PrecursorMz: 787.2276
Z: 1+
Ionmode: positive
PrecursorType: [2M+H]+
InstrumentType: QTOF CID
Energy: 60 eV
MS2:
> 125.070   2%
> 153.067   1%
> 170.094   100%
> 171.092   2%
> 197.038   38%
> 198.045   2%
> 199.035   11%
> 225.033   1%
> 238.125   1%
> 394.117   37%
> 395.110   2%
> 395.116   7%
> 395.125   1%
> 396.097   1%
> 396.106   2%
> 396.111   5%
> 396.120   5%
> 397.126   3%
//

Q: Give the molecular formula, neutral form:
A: C18H20ClN3O5
Q: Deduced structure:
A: O=C1NC(=O)C2(CCN(C(=O)Cc3cc(Cl)c4c(c3)OCCCO4)CC2)N1
